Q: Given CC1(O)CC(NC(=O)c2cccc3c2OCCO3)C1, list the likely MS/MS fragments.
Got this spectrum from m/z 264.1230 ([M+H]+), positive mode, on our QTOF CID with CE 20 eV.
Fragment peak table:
    163.040[100%]
    246.113[17%]
    264.122[3%]
Collision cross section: 158.2
